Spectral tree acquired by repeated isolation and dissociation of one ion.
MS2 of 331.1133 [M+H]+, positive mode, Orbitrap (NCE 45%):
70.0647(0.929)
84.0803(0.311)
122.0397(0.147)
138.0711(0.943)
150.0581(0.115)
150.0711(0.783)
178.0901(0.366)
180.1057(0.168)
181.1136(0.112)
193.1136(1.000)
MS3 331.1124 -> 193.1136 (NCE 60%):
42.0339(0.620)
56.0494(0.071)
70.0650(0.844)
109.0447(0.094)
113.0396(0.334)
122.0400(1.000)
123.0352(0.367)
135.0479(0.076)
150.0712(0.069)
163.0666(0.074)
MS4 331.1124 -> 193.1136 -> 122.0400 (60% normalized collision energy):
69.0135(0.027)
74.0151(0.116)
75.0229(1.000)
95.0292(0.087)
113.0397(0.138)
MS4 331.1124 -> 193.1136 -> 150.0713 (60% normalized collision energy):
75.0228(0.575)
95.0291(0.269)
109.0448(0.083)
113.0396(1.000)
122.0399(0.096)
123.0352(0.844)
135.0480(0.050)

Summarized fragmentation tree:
C14H20FN2O4S+ -(C3H6O4S)-> C11H14FN2+ -(C4H9N)-> C7H5FN+
C14H20FN2O4S+ -(C3H6O4S)-> C11H14FN2+ -(C2H5N)-> C9H9FN+
FORMULA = C14H19FN2O4S
SMILES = O=C(O)CS(=O)(=O)CCN1CCN(c2ccc(F)cc2)CC1
